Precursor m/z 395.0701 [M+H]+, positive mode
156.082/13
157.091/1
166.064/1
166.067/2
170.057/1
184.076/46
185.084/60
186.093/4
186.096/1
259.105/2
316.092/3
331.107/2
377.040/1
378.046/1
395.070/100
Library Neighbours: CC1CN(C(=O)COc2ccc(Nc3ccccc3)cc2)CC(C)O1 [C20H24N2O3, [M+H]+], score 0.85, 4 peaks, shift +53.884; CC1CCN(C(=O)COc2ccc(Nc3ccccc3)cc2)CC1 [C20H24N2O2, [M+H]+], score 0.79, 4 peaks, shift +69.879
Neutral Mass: 394.0623
Formula: C20H14N2O5S
Groups: imide; aniline nitrogen; sulfonamide; benzene ring
Smiles: O=C1NC(=O)c2cc(S(=O)(=O)Nc3cccc(Oc4ccccc4)c3)ccc21
Name: 1,3-dioxo-N-(3-phenoxyphenyl)-2,3-dihydro-1H-isoindole-5-sulfonamide
Instrument: Bruker timsTOF Pro 2
Collision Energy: 20 eV
Ccs: 186.4
